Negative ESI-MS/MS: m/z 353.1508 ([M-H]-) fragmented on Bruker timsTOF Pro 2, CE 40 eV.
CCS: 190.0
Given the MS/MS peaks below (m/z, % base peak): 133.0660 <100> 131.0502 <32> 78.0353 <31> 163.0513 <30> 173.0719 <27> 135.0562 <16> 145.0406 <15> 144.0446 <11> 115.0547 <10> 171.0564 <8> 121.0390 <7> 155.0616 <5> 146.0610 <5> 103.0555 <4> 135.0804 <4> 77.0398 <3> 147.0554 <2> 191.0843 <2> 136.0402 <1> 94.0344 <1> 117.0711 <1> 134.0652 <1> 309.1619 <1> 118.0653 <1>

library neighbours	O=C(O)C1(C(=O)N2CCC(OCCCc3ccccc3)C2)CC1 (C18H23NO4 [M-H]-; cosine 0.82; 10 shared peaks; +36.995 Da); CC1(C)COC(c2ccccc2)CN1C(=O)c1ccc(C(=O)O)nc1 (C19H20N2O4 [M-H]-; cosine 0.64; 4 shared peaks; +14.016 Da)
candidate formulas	C20H22N2O4 (+0.3 ppm), C15H22F4N2O3 (+4.0 ppm), C13H24F6N2S (+4.6 ppm), C10H21ClF2N10 (-7.5 ppm); 66 CHNOPSFCl formulas within 10 ppm
formula	C20H22N2O4
precursor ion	C20H21N2O4-
fragments	173.0719 C10H9N2O-; 163.0513 C8H7N2O2-; 135.0562 C7H7N2O-; 133.0660 C9H9O-; 78.0353 C5H4N-
smiles	O=C(O)c1ccc(C(=O)N2CCC(OCCCc3ccccc3)C2)cn1
